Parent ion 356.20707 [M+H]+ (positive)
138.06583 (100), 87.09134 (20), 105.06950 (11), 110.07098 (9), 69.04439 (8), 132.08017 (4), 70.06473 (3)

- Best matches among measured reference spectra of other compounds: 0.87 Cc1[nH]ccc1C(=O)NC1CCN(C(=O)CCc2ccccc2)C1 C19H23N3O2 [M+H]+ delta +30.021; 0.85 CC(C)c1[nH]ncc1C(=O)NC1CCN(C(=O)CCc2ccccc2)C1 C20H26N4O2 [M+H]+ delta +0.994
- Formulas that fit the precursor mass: C18H29NO6 (+0.9 ppm), C16H31F2NO3S (+1.5 ppm), C19H25N5O2 (-2.9 ppm), C12H30N5O5P (+3.8 ppm); 17 CHNOPSFCl formulas within 5 ppm
- What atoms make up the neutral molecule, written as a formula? C19H25N5O2
- Which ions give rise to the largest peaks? 138.06583 C6H8N3O+, 110.07098 C5H8N3+, 105.06950 C8H9+, 87.09134 C4H11N2+, 69.04439 C3H5N2+
- Tentative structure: Cc1ccc(CC(=O)N2CCN(C(=O)Nc3cc(C)nn3C)CC2)cc1
- MS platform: Orbitrap ID-X
- Which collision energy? NCE 60%
